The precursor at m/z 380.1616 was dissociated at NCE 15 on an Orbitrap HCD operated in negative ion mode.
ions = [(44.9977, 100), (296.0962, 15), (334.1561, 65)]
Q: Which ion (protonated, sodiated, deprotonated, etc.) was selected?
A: [M+HCOO]-
Q: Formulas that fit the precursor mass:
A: C20H21N3O2 (+0.1 ppm), C12H22F5N3O2 (+0.5 ppm), C13H21N9S (-2.0 ppm), C15H22ClN7 (+2.6 ppm), C8H24F2N7O3P (-3.7 ppm); 19 CHNOPSFCl formulas within 5 ppm
Q: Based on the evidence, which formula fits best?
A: C20H21N3O2
Q: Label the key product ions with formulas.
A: 334.1561 C20H20N3O2-
Q: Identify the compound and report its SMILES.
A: O=C(Nc1cccc(OCc2cn3ccccc3n2)c1)C1CCCC1
